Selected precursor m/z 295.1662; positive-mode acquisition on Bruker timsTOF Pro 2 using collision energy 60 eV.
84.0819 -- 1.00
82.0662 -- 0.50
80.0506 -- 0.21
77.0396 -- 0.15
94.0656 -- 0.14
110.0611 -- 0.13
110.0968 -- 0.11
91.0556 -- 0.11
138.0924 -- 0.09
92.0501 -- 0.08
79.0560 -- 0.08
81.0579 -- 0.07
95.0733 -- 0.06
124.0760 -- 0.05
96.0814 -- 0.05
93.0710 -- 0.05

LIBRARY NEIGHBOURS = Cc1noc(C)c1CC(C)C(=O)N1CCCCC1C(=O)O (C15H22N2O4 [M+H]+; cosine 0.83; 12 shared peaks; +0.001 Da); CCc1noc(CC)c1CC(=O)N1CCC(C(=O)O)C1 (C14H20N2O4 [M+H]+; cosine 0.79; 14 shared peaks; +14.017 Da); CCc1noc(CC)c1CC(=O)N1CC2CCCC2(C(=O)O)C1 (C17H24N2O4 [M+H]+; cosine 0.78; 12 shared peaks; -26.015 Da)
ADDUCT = [M+H]+
NEUTRAL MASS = 294.1580
FORMULA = C15H22N2O4
PRECURSOR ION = C15H23N2O4+
SMILES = CCc1noc(CC)c1CC(=O)N1CCC(C)(C(=O)O)C1
NAME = 1-[2-(3,5-diethyl-1,2-oxazol-4-yl)acetyl]-3-methylpyrrolidine-3-carboxylic acid
